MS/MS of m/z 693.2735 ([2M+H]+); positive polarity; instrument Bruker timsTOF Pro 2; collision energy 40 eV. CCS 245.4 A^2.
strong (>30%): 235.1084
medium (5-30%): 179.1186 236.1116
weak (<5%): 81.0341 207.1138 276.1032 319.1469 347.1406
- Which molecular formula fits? C18H19FN2O4
- Translate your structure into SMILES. CC1C(=O)NCCCN1C(=O)c1ccc(COc2ccc(F)cc2)o1
- Assigned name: 4-{5-[(4-fluorophenoxy)methyl]furan-2-carbonyl}-3-methyl-1,4-diazepan-2-one
